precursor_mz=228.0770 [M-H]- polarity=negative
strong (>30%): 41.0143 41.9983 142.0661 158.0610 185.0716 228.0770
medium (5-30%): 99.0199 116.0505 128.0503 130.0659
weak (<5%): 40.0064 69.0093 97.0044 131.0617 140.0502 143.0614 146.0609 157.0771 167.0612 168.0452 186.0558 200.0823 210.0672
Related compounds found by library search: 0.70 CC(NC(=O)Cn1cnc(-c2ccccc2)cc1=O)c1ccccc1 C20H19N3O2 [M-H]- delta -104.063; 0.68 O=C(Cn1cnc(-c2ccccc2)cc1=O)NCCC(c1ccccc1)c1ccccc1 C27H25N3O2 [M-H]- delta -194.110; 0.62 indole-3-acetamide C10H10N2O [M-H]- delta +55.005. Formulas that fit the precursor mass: C7H12ClN7 (0.0 ppm), C9H15ClF3N (-1.0 ppm), C7H11F4N3O (+2.0 ppm), C12H11N3O2 (-3.7 ppm). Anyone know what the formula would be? C12H11N3O2. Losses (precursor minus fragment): CHNO (isocyanic acid) to 185.0716. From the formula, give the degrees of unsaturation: 9. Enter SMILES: NC1=NC(=O)C(Cc2c[nH]c3ccccc23)O1. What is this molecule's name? (5R)-2-imino-5-(1H-indol-3-ylmethyl)-5H-1,3-oxazol-4-ol. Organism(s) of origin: Streptomyces griseus. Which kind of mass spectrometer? Orbitrap ID-X. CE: merged NCE 20/30/60.
